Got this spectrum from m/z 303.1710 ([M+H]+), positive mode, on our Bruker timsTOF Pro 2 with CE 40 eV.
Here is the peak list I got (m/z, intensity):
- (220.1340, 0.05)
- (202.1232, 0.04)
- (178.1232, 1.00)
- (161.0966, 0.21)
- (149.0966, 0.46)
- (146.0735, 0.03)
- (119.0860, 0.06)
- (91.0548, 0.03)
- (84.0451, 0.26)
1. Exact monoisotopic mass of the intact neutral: 302.1630
2. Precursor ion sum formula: C17H23N2O3+
3. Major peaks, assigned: 178.1232 C11H16NO+; 161.0966 C11H13O+; 149.0966 C10H13O+; 119.0860 C9H11+; 84.0451 C4H6NO+
4. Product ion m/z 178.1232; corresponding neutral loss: C6H7NO2
5. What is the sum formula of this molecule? C17H22N2O3
6. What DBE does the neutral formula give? 8
7. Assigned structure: c12c(cccc1OC)CCN(C(=O)CC1CCC(=O)N1)CC2
